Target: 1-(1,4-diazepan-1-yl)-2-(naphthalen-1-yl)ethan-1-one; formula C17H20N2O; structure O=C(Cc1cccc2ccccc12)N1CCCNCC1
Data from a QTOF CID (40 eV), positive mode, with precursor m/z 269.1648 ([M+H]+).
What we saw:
SMALL (below 5%): 73.0767; 84.0814. MEDIUM (5-30%): 101.1077; 115.0545. LARGE (above 30% of base peak): 141.0703.
